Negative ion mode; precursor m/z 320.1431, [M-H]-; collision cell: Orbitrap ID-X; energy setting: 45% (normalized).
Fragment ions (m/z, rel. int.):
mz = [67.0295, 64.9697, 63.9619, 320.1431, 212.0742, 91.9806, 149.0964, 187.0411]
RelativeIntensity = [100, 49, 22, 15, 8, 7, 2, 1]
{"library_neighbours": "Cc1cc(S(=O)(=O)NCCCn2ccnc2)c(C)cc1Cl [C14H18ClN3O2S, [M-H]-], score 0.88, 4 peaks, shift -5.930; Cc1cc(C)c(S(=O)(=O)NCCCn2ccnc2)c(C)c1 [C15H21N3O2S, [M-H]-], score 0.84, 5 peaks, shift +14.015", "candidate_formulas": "C16H23N3O2S (-2.2 ppm), C18H24ClNO2 (+2.6 ppm), C9H20FN9OS (+2.6 ppm), C16H20F5N (-3.8 ppm); 16 CHNOPSFCl formulas within 5 ppm", "formula": "C16H23N3O2S", "precursor_ion": "C16H22N3O2S-", "smiles": "Cc1cc(C)c(C)c(S(=O)(=O)NCCCn2ccnc2)c1C"}
